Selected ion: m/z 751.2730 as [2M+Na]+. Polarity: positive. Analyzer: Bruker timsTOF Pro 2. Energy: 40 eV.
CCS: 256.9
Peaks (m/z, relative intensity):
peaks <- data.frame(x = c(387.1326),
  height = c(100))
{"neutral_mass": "364.1423", "formula": "C21H20N2O4", "fragments": "387.1326 C21H20N2NaO4+"}
